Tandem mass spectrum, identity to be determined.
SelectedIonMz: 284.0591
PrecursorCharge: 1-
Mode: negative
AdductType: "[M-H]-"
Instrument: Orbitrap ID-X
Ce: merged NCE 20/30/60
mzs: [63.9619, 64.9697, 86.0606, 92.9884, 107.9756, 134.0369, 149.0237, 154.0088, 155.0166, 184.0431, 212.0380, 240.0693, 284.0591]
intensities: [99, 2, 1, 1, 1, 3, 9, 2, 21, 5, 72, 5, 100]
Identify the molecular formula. C12H15NO5S. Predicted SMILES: C(=O)(O)c1cccc(CS(=O)(=O)N2CCC(O)C2)c1.
